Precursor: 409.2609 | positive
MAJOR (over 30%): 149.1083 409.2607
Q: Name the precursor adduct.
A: [M+H]+
Q: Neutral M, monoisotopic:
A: 408.2525
Q: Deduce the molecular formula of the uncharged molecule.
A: C24H32N4O2
Q: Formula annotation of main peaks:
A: 149.1083 C9H13N2+
Q: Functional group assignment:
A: amide; tertiary amine; benzene ring; piperazine; imidazole
Q: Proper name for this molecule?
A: 1-[4-(cyclopropylmethoxy)benzoyl]-4-({2-methyl-5H,6H,7H,8H-imidazo[1,2-a]pyridin-3-yl}methyl)piperazine
Q: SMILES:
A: Cc1nc2n(c1CN1CCN(C(=O)c3ccc(OCC4CC4)cc3)CC1)CCCC2
Q: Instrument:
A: Bruker timsTOF Pro 2
Q: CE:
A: 20 eV
Q: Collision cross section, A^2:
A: 219.3
